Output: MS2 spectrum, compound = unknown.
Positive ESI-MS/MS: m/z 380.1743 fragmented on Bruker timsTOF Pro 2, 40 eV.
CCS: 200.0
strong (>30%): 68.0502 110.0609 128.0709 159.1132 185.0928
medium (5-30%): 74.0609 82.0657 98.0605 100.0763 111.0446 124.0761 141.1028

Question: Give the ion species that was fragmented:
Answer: [M+H]+
Question: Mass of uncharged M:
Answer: 379.1663
Question: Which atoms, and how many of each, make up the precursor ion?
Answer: C19H27ClN3O3+
Question: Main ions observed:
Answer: 185.0928 C8H13N2O3+; 159.1132 C7H15N2O2+; 141.1028 C7H13N2O+; 128.0709 C6H10NO2+; 110.0609 C6H8NO+; 98.0605 C5H8NO+; 82.0657 C5H8N+; 68.0502 C4H6N+
Question: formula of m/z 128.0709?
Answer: C6H10NO2+
Question: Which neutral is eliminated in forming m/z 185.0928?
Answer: C11H14ClN
Question: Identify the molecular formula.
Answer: C19H26ClN3O3
Question: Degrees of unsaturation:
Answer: 8
Question: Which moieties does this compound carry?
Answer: amide; alcohol; urea; benzene ring; pyrrolidine; aryl chloride
Question: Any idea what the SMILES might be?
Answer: CNC(=O)CC1CN(C(=O)NCC2CC(c3ccc(Cl)cc3)C2)CC1O
